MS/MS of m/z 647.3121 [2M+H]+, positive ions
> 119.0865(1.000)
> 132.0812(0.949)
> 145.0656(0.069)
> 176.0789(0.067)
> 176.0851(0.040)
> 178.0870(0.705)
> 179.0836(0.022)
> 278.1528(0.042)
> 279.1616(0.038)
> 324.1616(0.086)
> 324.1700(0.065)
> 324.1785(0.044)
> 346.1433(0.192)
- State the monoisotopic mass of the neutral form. 323.1521
- State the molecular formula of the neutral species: C20H21NO3
- Give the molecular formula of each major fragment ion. 324.1616 C20H22NO3+; 178.0870 C10H12NO2+; 145.0656 C10H9O+; 132.0812 C9H10N+; 119.0865 C9H11+
- What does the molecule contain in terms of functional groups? carboxylic acid; amide; benzene ring
- Inferred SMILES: Cc1ccc(C)c(CC(=O)N2CCC(C(=O)O)c3ccccc32)c1
- Which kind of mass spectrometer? Bruker timsTOF Pro 2
- Energy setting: 60 eV
- Collision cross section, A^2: 238.8
